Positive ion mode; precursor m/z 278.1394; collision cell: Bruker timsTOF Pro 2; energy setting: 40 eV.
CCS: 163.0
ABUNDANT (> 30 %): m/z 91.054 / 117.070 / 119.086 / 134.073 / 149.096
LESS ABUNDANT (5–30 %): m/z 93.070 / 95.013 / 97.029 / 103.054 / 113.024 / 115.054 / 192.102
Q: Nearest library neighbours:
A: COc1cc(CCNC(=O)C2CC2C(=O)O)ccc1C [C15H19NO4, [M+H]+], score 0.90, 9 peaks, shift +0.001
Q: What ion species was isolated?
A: [M+H]+
Q: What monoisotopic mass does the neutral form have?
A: 277.1314
Q: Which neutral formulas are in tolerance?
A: C8H19N7O2S (+0.1 ppm), C15H19NO4 (+2.6 ppm), C9H20N5O3P (+6.3 ppm), C13H16FN5O (-6.4 ppm); 16 CHNOPSFCl formulas within 10 ppm
Q: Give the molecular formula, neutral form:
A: C15H19NO4
Q: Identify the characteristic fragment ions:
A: 91.054 = benzyl/tropylium
Q: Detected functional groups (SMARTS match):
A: carboxylic acid, amide, methoxy, benzene ring
Q: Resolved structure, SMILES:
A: c1c(C)ccc(OC)c1CCNC(=O)C1(C(=O)O)CC1
